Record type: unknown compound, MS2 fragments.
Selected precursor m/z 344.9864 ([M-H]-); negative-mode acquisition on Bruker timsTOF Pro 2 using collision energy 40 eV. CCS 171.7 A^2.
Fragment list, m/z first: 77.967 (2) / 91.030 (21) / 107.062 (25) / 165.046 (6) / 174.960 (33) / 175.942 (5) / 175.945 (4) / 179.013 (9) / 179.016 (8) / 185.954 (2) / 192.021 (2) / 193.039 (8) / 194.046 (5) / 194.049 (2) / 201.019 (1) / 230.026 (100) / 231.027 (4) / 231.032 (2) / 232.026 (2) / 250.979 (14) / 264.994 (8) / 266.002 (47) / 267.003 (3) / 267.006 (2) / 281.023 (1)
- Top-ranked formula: C13H12Cl2N2O3S
- Annotation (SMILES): COc1c(S(=O)(=O)Nc2cccc(C)n2)ccc(Cl)c1Cl
